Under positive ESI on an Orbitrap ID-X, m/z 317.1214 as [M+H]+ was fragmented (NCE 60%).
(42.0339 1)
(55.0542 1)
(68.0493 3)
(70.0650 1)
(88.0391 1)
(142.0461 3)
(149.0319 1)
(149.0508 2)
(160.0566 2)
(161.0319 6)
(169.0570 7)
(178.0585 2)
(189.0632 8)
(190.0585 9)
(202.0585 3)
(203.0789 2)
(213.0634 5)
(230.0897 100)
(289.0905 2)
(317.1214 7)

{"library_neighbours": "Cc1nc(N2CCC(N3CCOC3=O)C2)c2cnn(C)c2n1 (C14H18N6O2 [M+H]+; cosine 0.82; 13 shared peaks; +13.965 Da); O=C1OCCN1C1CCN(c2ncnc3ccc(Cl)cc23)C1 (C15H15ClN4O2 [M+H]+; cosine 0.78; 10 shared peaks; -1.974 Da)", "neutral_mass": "316.1147", "formula": "C13H15F3N4O2", "groups": "carbamate; pyrrolidine; pyrimidine; trifluoromethyl", "smiles": "C1(N2CCOC2=O)CCN(c2cc(C(F)(F)F)nc(C)n2)C1"}
